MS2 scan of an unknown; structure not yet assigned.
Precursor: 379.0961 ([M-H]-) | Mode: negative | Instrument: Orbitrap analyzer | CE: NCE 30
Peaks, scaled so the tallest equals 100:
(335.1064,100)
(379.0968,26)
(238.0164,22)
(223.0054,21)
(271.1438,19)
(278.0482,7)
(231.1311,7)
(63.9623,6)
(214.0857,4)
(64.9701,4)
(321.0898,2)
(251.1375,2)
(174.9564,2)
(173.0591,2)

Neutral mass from [M-H]-: 379.0961 + 1.0073 = 380.1034 Da.
Formula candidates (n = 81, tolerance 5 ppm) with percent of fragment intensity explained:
C11H21N6O5PS +0.5 ppm, 86%
C12H20F4N2O5S +1.2 ppm, 79%
C10H23ClFN4O6P +1.6 ppm, 89%
C10H17FN8O5S +1.9 ppm, 78%
C15H19F3N2O4S +4.2 ppm, 100%
For C15H19F3N2O4S, m/z 63.9623 corresponds to O2S-; C10H23ClFN4O6P offers no such fragment.
Record: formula C15H19F3N2O4S; mass accuracy +4.2 ppm; RDBE 6; chosen by fragment support.
Main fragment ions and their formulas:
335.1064 C14H18F3N2O2S-, loss of carbon dioxide (CO2)
238.0164 C8H7F3NO2S-, loss of C7H11NO2
223.0054 C8H6F3O2S-, loss of C7H12N2O2
64.9701 HO2S-, loss of C15H17F3N2O2
63.9623 O2S-, loss of C15H18F3N2O2
Which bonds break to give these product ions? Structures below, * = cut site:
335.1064 *CN1CCC(NS(=O)(=O)c2ccc(C(F)(F)F)cc2C)CC1
238.0164 *NS(=O)(=O)c1ccc(C(F)(F)F)cc1C
223.0054 *S(=O)(=O)c1ccc(C(F)(F)F)cc1C
Conclusion: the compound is Cc1cc(C(F)(F)F)ccc1S(=O)(=O)NC1CCN(CC(=O)O)CC1, formula C15H19F3N2O4S.
